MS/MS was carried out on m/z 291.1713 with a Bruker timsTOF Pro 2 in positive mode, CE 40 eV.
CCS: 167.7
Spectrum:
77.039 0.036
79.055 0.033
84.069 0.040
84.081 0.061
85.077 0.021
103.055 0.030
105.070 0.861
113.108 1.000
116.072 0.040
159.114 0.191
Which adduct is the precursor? [M+H]+. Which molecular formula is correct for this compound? C16H22N2O3. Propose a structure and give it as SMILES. C1CN(C(C)C(=O)O)CCN1C(=O)Cc1ccc(C)cc1.
